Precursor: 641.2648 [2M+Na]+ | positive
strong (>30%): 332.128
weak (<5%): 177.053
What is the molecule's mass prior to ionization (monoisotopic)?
309.1376
Composition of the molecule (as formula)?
C16H20FNO4
Determine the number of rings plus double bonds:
7
Give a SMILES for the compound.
Fc1cc(OCC)ccc1NC(=O)C1CCCC(C(=O)O)C1
Instrument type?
Bruker timsTOF Pro 2
Which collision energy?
40 eV
Collision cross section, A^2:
239.2
